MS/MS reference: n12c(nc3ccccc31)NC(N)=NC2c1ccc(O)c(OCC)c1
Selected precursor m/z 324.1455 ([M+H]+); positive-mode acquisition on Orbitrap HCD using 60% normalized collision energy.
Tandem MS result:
big peaks (>30%) at m/z 111.044 138.055 159.066 166.086 215.079 222.090.
mid-size peaks (5-30%) at m/z 81.033 109.039 109.076 134.071 136.087 137.047 137.071 164.031 249.077 250.085 279.087.
small peaks (<5%) at m/z 118.040 251.093.
